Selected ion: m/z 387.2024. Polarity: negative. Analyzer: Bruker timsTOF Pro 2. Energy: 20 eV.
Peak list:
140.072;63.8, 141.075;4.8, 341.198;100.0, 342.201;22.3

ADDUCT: [M+HCOO]-
FORMULA: C19H26N4O2
FRAGMENTS: 341.198 C19H25N4O2-; 140.072 C7H10NO2-
GROUPS: alcohol; urea; benzene ring; pyrazole
SMILES: O=C(Nc1cnn(-c2ccccc2C)c1CC)NC1CCCCC1O
